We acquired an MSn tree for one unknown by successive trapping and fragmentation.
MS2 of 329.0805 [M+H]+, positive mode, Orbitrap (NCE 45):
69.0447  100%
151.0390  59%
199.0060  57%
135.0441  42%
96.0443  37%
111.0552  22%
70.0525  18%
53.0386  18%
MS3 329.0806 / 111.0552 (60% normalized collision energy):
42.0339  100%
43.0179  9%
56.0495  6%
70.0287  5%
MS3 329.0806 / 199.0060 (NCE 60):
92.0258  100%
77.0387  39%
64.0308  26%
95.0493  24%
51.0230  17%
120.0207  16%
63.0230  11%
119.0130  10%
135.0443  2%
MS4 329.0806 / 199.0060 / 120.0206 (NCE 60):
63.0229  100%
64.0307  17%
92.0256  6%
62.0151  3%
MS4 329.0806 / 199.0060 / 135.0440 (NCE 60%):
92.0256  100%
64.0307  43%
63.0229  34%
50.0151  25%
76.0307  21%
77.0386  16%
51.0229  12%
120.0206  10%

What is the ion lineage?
C13H17N2O6S+, minus C8H10O5S gives C5H7N2O+
C13H17N2O6S+, minus C5H10N2O2 gives C8H7O4S+, minus CH3O2S gives C7H4O2+
C13H17N2O6S+, minus C5H10N2O2 gives C8H7O4S+, minus O2S gives C8H7O2+
{"formula": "C13H16N2O6S", "smiles": "COc1ccc(S(=O)(=O)NC2CC(=O)N(C)C2)cc1C(=O)O", "name": "2-methoxy-5-[(1-methyl-5-oxopyrrolidin-3-yl)sulfamoyl]benzoic acid"}
